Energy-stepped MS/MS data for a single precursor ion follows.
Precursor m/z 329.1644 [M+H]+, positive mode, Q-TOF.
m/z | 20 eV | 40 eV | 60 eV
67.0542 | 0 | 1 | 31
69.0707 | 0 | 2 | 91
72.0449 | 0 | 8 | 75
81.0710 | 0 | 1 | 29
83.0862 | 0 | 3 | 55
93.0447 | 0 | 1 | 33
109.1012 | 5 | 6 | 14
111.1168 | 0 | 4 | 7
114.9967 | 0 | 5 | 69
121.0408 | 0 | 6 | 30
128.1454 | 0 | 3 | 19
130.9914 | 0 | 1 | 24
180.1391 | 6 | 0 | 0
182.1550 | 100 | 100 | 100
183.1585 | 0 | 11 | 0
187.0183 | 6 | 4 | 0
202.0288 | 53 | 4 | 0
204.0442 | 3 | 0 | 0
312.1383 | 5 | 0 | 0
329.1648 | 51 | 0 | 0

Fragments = 182.1550 C11H20NO+, 130.9914 C3H3N2O2S+, 128.1454 C8H18N+, 121.0408 C6H5N2O+, 114.9967 C3H3N2OS+, 109.1012 C8H13+, 93.0447 C5H5N2+, 83.0862 C6H11+
Formula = C14H24N4O3S
Smiles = O=S(N)(=O)c1cnn(CCC(=O)NCCC2CCCCC2)c1
Name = N-(2-cyclohexylethyl)-3-(4-sulfamoyl-1H-pyrazol-1-yl)propanamide
